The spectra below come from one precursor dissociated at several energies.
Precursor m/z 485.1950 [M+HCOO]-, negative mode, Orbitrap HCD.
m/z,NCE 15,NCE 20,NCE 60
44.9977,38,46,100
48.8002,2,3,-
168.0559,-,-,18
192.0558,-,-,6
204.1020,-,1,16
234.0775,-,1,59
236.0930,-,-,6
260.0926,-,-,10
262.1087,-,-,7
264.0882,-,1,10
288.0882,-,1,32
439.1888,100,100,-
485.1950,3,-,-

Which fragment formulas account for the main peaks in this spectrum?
439.1888 C25H23N6O2-, 288.0882 C16H10N5O-
Suggest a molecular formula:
C25H24N6O2
What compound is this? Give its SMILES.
CCOc1cccc(CNC(=O)CCc2nnc3c4cc(-c5ccccc5)nn4ccn23)c1
Name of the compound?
N-(3-ethoxybenzyl)-3-(9-phenylpyrazolo[1,5-a][1,2,4]triazolo[3,4-c]pyrazin-3-yl)propanamide
